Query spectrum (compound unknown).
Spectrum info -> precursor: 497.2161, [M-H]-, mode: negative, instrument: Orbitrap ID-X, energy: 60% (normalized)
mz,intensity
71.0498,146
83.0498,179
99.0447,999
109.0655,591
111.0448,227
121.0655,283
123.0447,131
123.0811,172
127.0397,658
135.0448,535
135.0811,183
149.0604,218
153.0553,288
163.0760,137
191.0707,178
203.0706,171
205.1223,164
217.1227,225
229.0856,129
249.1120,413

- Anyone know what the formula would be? C28H34O8
- What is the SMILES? CC=CC=CC(O)=C1C(=O)C2(C)C(=O)C(C)(O)C1C(C1(C)OC(=O)C(C)=C1O)C2C(=O)CCC=CC
- Structure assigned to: Dihydrotrichotetronine
